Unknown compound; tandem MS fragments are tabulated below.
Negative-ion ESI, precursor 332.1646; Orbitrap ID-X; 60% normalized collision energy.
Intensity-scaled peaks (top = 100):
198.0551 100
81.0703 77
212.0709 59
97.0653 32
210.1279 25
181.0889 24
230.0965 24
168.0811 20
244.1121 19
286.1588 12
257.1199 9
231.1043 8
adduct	[M-H]-
formula	C22H23NO2
smiles	C(c1ccccc1)n1c(-c2ccccc2)cc(O)c(CCCC)c1=O
